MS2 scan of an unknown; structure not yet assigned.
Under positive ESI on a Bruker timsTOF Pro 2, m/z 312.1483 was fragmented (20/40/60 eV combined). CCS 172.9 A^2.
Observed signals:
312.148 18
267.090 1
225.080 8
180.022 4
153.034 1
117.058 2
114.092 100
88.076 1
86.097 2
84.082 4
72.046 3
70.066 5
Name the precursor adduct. [M+H]+. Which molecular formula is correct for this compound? C15H22ClN3O2. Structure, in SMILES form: CN(C)C(=O)c1ccc(NCCN2CCOCC2)c(Cl)c1.
